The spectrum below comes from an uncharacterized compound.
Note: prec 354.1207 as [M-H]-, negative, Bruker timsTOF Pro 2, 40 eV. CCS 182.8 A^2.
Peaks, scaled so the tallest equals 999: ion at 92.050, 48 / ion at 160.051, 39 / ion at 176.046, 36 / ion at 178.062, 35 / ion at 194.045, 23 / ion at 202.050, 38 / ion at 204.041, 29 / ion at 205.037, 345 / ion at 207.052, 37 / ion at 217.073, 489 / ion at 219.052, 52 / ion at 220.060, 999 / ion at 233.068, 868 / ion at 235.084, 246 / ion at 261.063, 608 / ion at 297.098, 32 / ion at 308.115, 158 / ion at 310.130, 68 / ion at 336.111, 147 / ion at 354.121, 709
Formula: C17H17N5O4
Smiles: Cn1c(=O)c2nc(CCC(=O)Nc3ccccc3)c(O)nc2n(C)c1=O
